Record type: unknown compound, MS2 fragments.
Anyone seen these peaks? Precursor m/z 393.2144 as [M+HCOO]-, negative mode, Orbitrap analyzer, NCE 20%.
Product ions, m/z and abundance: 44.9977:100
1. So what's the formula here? C18H28N4O3
2. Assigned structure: O=C(C(O)C1CCOCC1)N1CCC(c2nnc3n2CCCC3)CC1
3. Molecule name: 2-hydroxy-2-(oxan-4-yl)-1-(4-{5H,6H,7H,8H-[1,2,4]triazolo[4,3-a]pyridin-3-yl}piperidin-1-yl)ethan-1-one
